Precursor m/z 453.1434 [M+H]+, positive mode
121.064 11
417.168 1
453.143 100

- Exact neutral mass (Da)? 452.1364
- Which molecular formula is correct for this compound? C22H21ClN6O3
- Hallmark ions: 121.064 = methoxybenzyl
- Does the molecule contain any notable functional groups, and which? methoxy, benzene ring, pyridine, pyrazole, pyrimidine, aryl chloride
- SMILES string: COc1ccc(Cn2nc3[nH]c(=O)n(C)c(=O)c3c2-c2ccnc(NC3CC3)c2Cl)cc1
- Which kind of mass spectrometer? Orbitrap ID-X
- CE: NCE 20
